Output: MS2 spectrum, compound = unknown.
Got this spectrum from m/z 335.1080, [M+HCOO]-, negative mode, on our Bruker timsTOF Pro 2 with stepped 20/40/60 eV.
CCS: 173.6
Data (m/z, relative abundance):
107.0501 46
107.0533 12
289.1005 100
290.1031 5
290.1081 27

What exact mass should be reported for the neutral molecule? 290.1089
Best-fit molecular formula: C15H18N2O2S
Which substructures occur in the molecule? amide; phenol; benzene ring; thiazole
Elucidated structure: Cc1cnc(C(C)(C)NC(=O)Cc2cccc(O)c2)s1
